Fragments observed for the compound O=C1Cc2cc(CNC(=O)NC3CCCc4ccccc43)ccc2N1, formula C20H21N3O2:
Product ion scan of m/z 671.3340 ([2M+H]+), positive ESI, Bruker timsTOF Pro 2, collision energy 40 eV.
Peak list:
- Abundant (>30%): 131.0865 [C10H11+],134.0609 [C8H8NO+],146.0608 [C9H8NO+],203.1186 [C12H15N2O+],336.1715 [C20H22N3O2+]
- Less abundant (5-30%): 206.0928 [C10H12N3O2+]
- Low abundance (<5%): 73.0412 [C2H5N2O+],163.0871 [C9H11N2O+]
Ion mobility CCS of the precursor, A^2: 260.9
